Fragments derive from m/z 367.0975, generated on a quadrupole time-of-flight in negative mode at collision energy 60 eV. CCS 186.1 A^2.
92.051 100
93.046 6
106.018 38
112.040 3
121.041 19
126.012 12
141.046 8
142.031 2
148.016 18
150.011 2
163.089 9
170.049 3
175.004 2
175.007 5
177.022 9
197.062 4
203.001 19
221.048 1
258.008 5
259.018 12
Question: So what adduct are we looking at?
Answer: [M-H]-
Question: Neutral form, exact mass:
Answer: 368.1040
Question: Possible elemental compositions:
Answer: C11H23F3N2O4S2 (-1.0 ppm), C19H17ClN4O2 (+2.1 ppm), C9H18ClFN10OS (-2.9 ppm), C19H22F2OS2 (-8.8 ppm), C24H17ClN2 (-8.8 ppm); 139 CHNOPSFCl formulas within 10 ppm
Question: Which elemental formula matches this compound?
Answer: C19H17ClN4O2
Question: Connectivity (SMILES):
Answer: CN(CC(=O)Nc1ccccc1)C(=O)c1cnn(-c2cccc(Cl)c2)c1
